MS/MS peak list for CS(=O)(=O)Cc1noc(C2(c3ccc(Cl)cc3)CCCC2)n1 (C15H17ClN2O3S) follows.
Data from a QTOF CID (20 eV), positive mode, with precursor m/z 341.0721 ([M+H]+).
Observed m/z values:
125.016	8	C7H6Cl+
163.018	8	C4H7N2O3S+
179.063	100	C11H12Cl+
229.065	7	C9H13N2O3S+
262.088	2
341.073	100	C15H18ClN2O3S+
